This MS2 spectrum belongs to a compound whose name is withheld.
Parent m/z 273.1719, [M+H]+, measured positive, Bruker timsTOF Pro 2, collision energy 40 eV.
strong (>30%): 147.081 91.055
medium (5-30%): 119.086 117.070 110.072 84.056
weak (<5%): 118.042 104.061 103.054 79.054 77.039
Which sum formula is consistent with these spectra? C15H20N4O. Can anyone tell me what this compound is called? N-[1-(4-methyl-4H-1,2,4-triazol-3-yl)ethyl]-4-propylbenzamide. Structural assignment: C(C)(NC(=O)c1ccc(CCC)cc1)c1nncn1C.
